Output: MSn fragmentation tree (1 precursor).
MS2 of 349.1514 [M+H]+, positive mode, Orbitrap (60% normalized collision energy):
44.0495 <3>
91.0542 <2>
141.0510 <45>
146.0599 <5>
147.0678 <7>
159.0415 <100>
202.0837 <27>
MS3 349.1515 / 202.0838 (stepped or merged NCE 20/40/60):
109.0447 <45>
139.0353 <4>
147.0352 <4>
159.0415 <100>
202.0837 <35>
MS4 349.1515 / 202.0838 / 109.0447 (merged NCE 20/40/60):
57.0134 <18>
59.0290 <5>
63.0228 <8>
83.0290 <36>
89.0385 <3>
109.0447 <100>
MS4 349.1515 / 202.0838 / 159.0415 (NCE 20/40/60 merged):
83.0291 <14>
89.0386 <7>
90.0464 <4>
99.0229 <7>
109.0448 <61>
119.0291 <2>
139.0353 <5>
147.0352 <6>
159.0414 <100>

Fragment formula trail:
C19H20F3N2O+, minus C9H9NO gives C10H11F3N+, minus C3H5F2N gives C7H6F+
C19H20F3N2O+, minus C9H9NO gives C10H11F3N+, minus C2H5N gives C8H6F3+
Formula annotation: C19H19F3N2O. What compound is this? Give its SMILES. C1C2CN(Cc3cccc(C(F)(F)F)c3)CC1c1cccc(=O)n1C2.
